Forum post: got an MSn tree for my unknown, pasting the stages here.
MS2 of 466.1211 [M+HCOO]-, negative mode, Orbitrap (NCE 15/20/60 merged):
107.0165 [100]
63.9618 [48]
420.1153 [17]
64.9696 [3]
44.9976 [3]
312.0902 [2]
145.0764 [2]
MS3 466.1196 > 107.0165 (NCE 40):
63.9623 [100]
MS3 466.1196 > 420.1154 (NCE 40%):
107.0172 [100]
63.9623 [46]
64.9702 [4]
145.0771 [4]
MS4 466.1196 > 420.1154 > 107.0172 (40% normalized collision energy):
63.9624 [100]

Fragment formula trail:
C21H25ClN3O5S- -(C18H18ClN3O3)-> C3H7O2S-
C21H25ClN3O5S- -(CH2O2)-> C20H23ClN3O3S- -(C17H16ClN3O)-> C3H7O2S-
Q: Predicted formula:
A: C20H24ClN3O3S
Q: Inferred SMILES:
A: CCCS(=O)(=O)N1CCCc2cc(NC(=O)NCc3ccc(Cl)cc3)ccc21
